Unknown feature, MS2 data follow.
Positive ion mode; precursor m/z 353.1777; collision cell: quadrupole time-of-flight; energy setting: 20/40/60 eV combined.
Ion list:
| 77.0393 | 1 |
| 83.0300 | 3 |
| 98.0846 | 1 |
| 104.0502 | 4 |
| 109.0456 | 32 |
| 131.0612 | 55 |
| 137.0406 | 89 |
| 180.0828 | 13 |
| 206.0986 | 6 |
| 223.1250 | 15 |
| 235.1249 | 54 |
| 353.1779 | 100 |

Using [M+H]+, the arithmetic 353.1777 - 1.0073 gives 352.1704 Da for M.
52 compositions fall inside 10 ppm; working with C20H21FN4O (+1.4 ppm; RDBE 12).
Annotated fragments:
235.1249 C13H16FN2O+, loss of C7H6N2
223.1250 C12H16FN2O+, loss of C8H6N2
206.0986 C12H13FNO+, loss of C8H9N3
180.0828 C10H11FNO+, loss of C10H11N3
137.0406 C8H6FO+, loss of C12H16N4
109.0456 C7H6F+, loss of C13H16N4O; fluorobenzyl
Portions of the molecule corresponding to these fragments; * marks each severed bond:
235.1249 *CN1CCN(C(=O)c2cc(C)cc(F)c2)CC1
223.1250 *N1CCN(C(=O)c2cc(C)cc(F)c2)CC1
206.0986 *CCN(CC*)C(=O)c1cc(C)cc(F)c1
137.0406 *C(=O)c1cc(C)cc(F)c1
The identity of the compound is Cc1cc(F)cc(C(=O)N2CCN(Cc3nc4ccccc4[nH]3)CC2)c1, formula C20H21FN4O.
